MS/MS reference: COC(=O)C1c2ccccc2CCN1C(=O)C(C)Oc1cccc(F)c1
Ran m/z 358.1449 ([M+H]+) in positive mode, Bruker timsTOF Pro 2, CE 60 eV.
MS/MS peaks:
strong (>30%): 132.081 109.045 95.029
medium (5-30%): 139.056 130.066 119.050 117.058 115.055 111.061 105.070 101.039 91.054 75.023
weak (<5%): 188.107 158.097 121.046 117.070 103.054 74.015
CCS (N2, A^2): 182.5
